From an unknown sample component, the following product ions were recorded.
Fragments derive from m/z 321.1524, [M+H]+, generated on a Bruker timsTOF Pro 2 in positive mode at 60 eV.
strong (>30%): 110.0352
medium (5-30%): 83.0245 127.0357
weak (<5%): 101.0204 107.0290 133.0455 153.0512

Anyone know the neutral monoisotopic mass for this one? 320.1449
Which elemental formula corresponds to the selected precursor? C16H19F2N4O+
Label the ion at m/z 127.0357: C7H5F2+
Assign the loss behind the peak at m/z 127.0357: C9H14N4O
Empirical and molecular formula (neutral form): C16H18F2N4O
Structural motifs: amide, benzene ring, piperidine, aryl fluoride
Translate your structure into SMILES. Cn1cnc(C(=O)N2CCC(Cc3cc(F)ccc3F)CC2)n1
